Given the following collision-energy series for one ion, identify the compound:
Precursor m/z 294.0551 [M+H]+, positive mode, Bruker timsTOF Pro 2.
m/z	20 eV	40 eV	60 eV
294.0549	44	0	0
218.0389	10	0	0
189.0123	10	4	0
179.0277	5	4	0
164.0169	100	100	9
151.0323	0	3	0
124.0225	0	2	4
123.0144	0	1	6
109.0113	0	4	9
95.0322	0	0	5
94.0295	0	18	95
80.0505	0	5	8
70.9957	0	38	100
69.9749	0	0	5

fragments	164.0169 C8H6NOS+
formula	C12H11N3O4S
smiles	COCc1nn(Cc2csc(-c3ccoc3)n2)c(=O)o1
